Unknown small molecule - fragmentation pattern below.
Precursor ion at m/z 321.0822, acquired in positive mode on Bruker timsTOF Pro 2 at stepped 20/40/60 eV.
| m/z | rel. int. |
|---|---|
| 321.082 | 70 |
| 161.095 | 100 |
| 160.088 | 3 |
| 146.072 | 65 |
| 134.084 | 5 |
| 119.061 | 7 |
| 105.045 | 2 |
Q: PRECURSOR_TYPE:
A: [M+H]+
Q: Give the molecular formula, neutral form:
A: C14H13FN4O2S
Q: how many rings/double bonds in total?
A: 10
Q: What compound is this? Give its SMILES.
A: Cc1nc2cc(NS(=O)(=O)c3cncc(F)c3)ccc2n1C
